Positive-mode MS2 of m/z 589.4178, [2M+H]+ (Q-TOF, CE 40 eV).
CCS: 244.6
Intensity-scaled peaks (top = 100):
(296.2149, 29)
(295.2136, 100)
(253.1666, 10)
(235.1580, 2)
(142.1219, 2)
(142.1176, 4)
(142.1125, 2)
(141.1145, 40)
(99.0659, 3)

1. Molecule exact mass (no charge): 294.2056
2. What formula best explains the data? C15H26N4O2
3. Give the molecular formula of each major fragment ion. 295.2136 C15H27N4O2+, 253.1666 C12H21N4O2+, 141.1145 C6H13N4+
4. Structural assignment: CC(C)C1OCCCC1C(=O)NCc1nncn1C(C)C
5. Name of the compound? 2-(propan-2-yl)-N-{[4-(propan-2-yl)-4H-1,2,4-triazol-3-yl]methyl}oxane-3-carboxamide
